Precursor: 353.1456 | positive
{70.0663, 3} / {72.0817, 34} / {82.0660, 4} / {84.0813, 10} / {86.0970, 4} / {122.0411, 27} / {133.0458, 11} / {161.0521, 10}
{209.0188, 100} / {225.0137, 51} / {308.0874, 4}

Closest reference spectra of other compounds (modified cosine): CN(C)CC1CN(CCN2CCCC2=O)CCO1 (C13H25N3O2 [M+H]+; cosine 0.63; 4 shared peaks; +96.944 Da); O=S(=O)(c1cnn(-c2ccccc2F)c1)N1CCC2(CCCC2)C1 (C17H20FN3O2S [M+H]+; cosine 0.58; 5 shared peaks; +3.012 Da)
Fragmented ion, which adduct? [M+H]+
Top-ranked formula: C16H21FN4O2S
Note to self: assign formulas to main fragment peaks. 225.0137 C9H6FN2O2S+, 209.0188 C9H6FN2OS+, 72.0817 C4H10N+
What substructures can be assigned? tertiary amine, sulfonamide, benzene ring, pyrazole, aryl fluoride
Candidate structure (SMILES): CN(C)CCN(C1CC1)S(=O)(=O)c1cnn(-c2ccccc2F)c1
Instrument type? Bruker timsTOF Pro 2
Which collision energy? 40 eV
